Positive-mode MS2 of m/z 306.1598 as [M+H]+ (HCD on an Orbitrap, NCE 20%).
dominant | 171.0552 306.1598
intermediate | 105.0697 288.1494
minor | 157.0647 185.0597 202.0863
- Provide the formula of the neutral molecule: C19H19N3O
- Label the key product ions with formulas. 288.1494 C19H18N3+; 171.0552 C10H7N2O+; 105.0697 C8H9+
- Molecular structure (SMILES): Cc1cc(C)c(NC(=O)c2cc3ccccc3nc2N)c(C)c1
- What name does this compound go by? 2-amino-N-(2,4,6-trimethylphenyl)quinoline-3-carboxamide
